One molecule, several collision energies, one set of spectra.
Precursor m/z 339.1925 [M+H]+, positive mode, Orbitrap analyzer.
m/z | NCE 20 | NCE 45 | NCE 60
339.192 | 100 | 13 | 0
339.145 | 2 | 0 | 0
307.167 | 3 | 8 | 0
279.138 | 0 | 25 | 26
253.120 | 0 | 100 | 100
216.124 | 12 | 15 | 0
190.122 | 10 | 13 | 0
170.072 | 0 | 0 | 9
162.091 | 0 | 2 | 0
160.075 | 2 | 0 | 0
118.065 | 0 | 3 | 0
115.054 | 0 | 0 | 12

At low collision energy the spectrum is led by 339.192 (C18H23N6O+); at high energy, 253.120 (C13H13N6+) takes over.
Best-fit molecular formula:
C18H22N6O
Annotation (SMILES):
COC1CCN(c2nnc(-c3cc(-c4ccccc4)n[nH]3)n2C)CC1
